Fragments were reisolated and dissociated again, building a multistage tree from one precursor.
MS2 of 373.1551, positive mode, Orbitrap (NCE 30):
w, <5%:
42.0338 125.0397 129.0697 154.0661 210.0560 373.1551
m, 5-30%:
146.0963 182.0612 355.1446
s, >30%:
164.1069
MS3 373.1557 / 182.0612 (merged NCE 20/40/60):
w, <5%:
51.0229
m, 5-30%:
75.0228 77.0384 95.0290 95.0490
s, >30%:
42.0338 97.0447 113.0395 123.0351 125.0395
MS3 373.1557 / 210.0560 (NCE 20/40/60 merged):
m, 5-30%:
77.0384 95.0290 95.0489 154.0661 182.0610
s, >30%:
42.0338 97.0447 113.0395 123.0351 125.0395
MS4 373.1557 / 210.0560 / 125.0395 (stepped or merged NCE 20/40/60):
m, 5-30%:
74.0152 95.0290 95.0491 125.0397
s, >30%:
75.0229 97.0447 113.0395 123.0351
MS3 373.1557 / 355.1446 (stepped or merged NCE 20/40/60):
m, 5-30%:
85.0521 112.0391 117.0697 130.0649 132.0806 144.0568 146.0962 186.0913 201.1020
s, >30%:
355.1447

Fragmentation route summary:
C20H22FN2O4+, minus C11H13NO2 gives C9H9FNO2+
C20H22FN2O4+, minus C10H13NO gives C10H9FNO3+, minus C3H3NO2 gives C7H6FO+
C20H22FN2O4+, minus H2O gives C20H20FN2O3+
Precursor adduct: [M+H]+
Molecular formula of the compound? C20H21FN2O4
Assigned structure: O=C(COc1ccc(F)cc1)NCC(=O)N1CCOC(c2ccccc2)C1
